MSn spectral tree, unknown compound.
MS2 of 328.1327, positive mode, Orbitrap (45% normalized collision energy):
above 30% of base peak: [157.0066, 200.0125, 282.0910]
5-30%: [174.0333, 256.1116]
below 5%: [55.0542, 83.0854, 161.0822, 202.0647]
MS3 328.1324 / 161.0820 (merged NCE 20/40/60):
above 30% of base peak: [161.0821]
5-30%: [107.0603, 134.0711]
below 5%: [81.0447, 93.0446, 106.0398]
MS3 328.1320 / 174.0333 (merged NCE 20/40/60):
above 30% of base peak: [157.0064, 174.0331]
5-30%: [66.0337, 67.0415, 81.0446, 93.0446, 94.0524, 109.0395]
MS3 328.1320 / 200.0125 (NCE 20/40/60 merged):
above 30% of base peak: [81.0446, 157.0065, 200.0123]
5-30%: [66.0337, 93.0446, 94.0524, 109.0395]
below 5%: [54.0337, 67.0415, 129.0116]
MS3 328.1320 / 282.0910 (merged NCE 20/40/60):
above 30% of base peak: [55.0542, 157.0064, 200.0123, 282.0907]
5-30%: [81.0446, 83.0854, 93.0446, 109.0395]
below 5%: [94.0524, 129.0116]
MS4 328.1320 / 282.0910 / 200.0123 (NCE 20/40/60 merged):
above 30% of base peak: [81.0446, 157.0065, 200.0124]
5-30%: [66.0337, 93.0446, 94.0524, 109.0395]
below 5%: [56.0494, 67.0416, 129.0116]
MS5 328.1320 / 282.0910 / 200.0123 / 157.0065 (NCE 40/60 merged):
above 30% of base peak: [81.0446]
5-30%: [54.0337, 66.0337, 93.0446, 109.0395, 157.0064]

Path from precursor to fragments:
C14H22N3O4S+, minus C9H14O2 gives C5H8N3O2S+
C14H22N3O4S+, minus C8H16O gives C6H6N3O3S+
C14H22N3O4S+, minus C2H6O gives C12H16N3O3S+, minus C6H10 gives C6H6N3O3S+, minus CHNO gives C5H5N2O2S+
Adduct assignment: [M+H]+
Which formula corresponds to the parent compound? C14H21N3O4S
Putative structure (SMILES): CCOC(=O)NS(=O)(=O)c1cnccc1NC1CCCCC1
